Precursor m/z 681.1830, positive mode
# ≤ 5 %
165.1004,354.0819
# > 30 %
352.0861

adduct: [2M+Na]+
formula: C14H20ClN3O2S
rdbe: 6
smiles: CC(=O)NC1CCCN(C(=O)NCCc2ccc(Cl)s2)C1
instrument: Bruker timsTOF Pro 2
collision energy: 60 eV
ccs: 246.1
